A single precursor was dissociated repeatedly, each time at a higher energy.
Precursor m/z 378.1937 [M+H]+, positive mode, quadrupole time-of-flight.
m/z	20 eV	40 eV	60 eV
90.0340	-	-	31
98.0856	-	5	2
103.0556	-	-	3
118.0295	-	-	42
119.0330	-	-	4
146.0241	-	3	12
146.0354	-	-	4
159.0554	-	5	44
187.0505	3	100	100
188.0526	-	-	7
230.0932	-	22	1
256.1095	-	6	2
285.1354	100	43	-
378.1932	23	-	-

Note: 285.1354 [C15H17N4O2+] is the top peak at low CE, replaced by 187.0505 [C10H7N2O2+] once the energy is high.
fragments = 285.1354 C15H17N4O2+, 230.0932 C12H12N3O2+, 187.0505 C10H7N2O2+, 159.0554 C9H7N2O+, 118.0295 C7H4NO+, 90.0340 C6H4N+
formula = C21H23N5O2
smiles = c1(C(=O)N2CCN(CCc3ccncc3)CC2)cccc(-c2nnc(C)o2)c1
